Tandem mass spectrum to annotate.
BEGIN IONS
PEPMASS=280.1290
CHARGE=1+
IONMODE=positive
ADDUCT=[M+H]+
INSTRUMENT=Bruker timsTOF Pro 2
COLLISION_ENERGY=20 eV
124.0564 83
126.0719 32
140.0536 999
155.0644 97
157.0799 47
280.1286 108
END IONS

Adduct [M+H]+ -> M = 280.1290 - 1.0073 = 279.1217 Da
Candidates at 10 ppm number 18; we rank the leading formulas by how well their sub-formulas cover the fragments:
C11H19F2N3OS +0.1 ppm, 100%
C14H18FN3S +4.2 ppm, 100%
C11H22FN3S2 -7.9 ppm, 93%
C13H23ClFNS -2.3 ppm, 82%
Candidate C14H18FN3S preferred (+4.2 ppm, RDBE 7); candidates such as C11H19F2N3OS achieve the same coverage only with more heteroatom kinds.
Assign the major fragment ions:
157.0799 C7H13N2S+, loss of C7H6FN
155.0644 C7H11N2S+, loss of C7H8FN
140.0536 C7H10NS+, loss of C7H9FN2
126.0719 C7H9FN+, loss of C7H10N2S
124.0564 C7H7FN+, loss of C7H12N2S
Which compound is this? [(1S)-1-(5-fluoropyridin-3-yl)ethyl]({[2-(propan-2-yl)-1,3-thiazol-4-yl]methyl})amine, C14H18FN3S, SMILES CC(C)c1nc(CNC(C)c2cncc(F)c2)cs1.
